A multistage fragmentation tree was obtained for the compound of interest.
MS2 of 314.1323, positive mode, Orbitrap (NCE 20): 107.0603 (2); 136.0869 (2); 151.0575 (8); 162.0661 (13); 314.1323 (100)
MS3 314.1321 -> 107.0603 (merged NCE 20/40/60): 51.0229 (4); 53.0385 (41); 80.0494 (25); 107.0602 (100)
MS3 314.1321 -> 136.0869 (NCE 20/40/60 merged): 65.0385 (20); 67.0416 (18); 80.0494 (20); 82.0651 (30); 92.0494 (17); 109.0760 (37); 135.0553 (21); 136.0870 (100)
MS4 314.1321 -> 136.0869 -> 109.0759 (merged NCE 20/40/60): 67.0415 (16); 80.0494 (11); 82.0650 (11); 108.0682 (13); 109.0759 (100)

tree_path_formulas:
C17H20N3OS+ -(C11H13NOS)-> C6H7N2+
C17H20N3OS+ -(C10H10OS)-> C7H10N3+ -(CHN)-> C6H9N2+
ADDUCT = [M+H]+
FORMULA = C17H19N3OS
SMILES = O=C(N1CCc2ncncc2C1)C1(c2cccs2)CCCC1
